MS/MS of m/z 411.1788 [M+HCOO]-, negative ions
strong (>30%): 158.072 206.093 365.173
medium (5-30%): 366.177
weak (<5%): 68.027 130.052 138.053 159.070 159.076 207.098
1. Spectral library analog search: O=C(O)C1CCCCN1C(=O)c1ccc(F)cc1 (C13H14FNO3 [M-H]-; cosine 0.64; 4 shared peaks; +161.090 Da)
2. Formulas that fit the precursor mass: C19H22N6O2 (+0.5 ppm), C17H31ClO6 (-0.9 ppm), C16H28F6S (-2.7 ppm); 61 CHNOPSFCl formulas within 10 ppm
3. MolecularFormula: C19H22N6O2
4. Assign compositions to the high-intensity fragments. 365.173 C19H21N6O2-; 206.093 C10H12N3O2-; 158.072 C9H8N3-
5. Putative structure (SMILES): O=C(Cc1ccc(-n2cnnc2)cc1)NC1CC(Cn2cccn2)CC1O
6. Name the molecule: rac-N-[(1R,2R)-2-hydroxy-4-[(1H-pyrazol-1-yl)methyl]cyclopentyl]-2-[4-(4H-1,2,4-triazol-4-yl)phenyl]acetamide
7. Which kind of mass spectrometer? Bruker timsTOF Pro 2
8. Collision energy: stepped 20/40/60 eV
9. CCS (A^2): 280.8
